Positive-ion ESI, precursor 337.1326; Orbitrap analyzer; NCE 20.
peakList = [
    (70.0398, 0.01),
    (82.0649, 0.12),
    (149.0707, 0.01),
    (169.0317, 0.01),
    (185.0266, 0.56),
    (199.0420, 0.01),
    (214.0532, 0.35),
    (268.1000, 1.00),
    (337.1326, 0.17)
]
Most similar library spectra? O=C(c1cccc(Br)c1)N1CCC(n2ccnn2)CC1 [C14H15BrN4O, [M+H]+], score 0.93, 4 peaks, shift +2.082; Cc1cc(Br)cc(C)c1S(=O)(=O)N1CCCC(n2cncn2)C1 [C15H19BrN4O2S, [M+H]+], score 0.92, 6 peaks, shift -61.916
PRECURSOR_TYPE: [M+H]+
What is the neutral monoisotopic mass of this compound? 336.1256
What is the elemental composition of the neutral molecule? C15H20N4O3S
Major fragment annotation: 268.1000 C13H18NO3S+, 214.0532 C9H12NO3S+, 185.0266 C8H9O3S+, 82.0649 C5H8N+
Candidate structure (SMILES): CCOc1ccc(S(=O)(=O)N2CCC(n3ccnn3)CC2)cc1
